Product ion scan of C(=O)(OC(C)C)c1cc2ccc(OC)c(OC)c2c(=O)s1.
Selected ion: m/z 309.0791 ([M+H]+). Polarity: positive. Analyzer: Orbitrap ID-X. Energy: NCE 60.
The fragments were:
| m/z | rel. int. |
|---|---|
| 134.019 | 4 |
| 159.998 | 2 |
| 161.006 | 4 |
| 162.985 | 4 |
| 177.001 | 21 |
| 178.008 | 25 |
| 180.996 | 5 |
| 189.001 | 9 |
| 204.996 | 4 |
| 206.003 | 41 |
| 207.011 | 6 |
| 208.990 | 31 |
| 219.029 | 7 |
| 220.990 | 7 |
| 221.998 | 2 |
| 223.006 | 100 |
| 236.985 | 17 |
| 251.001 | 6 |
| 252.009 | 15 |
